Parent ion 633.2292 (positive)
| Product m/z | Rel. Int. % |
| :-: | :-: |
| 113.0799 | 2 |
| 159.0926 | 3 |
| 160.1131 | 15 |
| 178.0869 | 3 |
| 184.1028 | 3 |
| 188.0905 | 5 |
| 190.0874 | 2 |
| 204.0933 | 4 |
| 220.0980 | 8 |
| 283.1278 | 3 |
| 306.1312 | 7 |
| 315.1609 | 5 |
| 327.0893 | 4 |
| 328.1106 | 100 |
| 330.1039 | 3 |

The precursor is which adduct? [2M+Na]+. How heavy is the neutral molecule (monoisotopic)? 305.1198. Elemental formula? C15H19N3O2S. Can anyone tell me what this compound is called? N-cyclopentyl-1-methyl-N-phenyl-1H-pyrazole-4-sulfonamide. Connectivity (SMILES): Cn1cc(S(=O)(=O)N(c2ccccc2)C2CCCC2)cn1. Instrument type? Bruker timsTOF Pro 2. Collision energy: 60 eV. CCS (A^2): 250.2.
